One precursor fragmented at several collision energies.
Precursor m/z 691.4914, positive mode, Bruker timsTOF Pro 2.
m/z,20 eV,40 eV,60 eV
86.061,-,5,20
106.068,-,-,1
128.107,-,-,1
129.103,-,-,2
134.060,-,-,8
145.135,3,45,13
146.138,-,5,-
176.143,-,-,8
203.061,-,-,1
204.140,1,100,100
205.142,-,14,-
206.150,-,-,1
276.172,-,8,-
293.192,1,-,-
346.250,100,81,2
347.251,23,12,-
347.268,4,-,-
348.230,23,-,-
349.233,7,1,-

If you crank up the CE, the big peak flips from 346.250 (C20H32N3O2+) to 204.140 (C13H18NO+).
ADDUCT	[2M+H]+
FORMULA	C20H31N3O2
SMILES	CC(=O)NC1CCCN(C(=O)c2cccc(NC(C)C(C)C)c2C)C1
